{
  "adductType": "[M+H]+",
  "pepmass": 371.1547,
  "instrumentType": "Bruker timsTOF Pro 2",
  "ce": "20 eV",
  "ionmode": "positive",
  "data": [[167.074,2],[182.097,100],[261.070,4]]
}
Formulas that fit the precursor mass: C17H16F2N8 (+2.2 ppm), C19H22N4O2S (+2.9 ppm), C16H32ClO3PS (-6.5 ppm); 91 CHNOPSFCl formulas within 10 ppm. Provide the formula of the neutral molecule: C19H22N4O2S. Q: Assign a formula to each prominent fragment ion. 261.070 C13H13N2O2S+; 182.097 C13H12N+. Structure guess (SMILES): Cc1ccc(C(NS(=O)(=O)c2c(C)nn(C)c2C)c2ccccn2)cc1. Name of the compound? 1,3,5-trimethyl-N-[(4-methylphenyl)(pyridin-2-yl)methyl]-1H-pyrazole-4-sulfonamide.
